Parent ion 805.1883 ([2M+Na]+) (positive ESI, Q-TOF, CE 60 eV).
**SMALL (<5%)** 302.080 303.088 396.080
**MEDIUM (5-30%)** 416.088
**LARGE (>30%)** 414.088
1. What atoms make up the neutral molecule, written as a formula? C21H17N3O3S
